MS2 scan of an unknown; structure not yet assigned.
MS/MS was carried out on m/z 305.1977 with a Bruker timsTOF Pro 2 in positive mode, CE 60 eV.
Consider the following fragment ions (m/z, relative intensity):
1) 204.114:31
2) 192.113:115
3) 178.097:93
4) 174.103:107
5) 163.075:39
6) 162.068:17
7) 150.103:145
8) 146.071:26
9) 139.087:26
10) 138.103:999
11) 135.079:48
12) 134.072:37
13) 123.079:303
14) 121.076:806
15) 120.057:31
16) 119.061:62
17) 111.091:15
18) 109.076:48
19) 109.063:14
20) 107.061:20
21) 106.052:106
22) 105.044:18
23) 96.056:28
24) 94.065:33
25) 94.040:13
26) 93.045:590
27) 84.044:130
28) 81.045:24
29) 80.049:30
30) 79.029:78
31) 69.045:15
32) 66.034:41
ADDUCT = [M+H]+
FORMULA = C16H24N4O2
SMILES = CC(C)c1nccnc1NC(=O)C1CC(=O)N(C(C)(C)C)C1
